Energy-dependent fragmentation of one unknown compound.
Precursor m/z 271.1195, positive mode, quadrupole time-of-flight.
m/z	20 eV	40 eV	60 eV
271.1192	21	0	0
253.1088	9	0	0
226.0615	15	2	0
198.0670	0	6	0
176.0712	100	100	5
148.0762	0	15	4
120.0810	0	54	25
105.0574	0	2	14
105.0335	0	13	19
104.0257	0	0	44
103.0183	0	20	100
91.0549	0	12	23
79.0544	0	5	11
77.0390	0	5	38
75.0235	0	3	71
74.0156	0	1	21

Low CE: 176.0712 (C10H10NO2+) most intense. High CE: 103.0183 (C7H3O+) most intense.
adduct	[M+H]+
formula	C14H14N4O2
smiles	CN(C)C(=O)c1ccc(C(=O)Nc2cnccn2)cc1
name	N1,N1-dimethyl-N4-(pyrazin-2-yl)benzene-1,4-dicarboxamide
